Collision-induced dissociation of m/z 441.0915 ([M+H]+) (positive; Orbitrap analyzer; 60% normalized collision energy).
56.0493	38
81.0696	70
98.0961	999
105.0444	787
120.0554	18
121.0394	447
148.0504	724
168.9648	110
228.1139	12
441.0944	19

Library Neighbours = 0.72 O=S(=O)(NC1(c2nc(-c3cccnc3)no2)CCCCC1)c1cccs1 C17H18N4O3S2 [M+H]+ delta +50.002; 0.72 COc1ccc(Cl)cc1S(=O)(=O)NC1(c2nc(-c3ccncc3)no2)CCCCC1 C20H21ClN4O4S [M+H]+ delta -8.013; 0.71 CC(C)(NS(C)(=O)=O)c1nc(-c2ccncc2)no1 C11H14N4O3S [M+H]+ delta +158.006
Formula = C21H21BrN4O2
Smiles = O=C(Cc1ccccc1Br)NC1(c2nc(-c3ccncc3)no2)CCCCC1
